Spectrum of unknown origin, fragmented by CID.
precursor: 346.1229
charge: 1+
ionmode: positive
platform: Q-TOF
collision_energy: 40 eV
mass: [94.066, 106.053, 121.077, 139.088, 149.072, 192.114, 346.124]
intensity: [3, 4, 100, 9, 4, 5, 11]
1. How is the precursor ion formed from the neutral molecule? [M+H]+
2. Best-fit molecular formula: C17H19N3O3S
3. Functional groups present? amide, aniline nitrogen, benzene ring, pyridine
4. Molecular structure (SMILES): CN(C)c1ccnc(C(=O)N2CCS(=O)(=O)c3ccccc3C2)c1
